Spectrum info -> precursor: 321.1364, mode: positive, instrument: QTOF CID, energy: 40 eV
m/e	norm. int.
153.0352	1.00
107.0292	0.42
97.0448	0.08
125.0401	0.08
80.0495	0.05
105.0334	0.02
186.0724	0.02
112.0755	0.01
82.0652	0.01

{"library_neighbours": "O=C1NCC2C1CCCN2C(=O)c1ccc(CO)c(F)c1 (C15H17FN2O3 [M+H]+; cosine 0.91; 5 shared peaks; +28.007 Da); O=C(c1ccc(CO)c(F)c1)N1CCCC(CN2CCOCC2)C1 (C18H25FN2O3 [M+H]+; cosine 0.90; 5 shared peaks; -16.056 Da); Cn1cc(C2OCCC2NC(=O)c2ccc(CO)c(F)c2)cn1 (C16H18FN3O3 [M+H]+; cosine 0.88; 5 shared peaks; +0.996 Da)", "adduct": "[M+H]+", "formula": "C15H17FN4O3", "precursor_ion": "C15H18FN4O3+", "fragments": "153.0352 C8H6FO2+; 125.0401 C7H6FO+; 107.0292 C7H4F+; 97.0448 C6H6F+; 80.0495 C5H6N+", "smiles": "COC1CN(C(=O)c2ccc(CO)c(F)c2)CC1c1c[nH]nn1", "name": "{2-fluoro-4-[(3S,4S)-3-methoxy-4-(1H-1,2,3-triazol-4-yl)pyrrolidine-1-carbonyl]phenyl}methanol"}
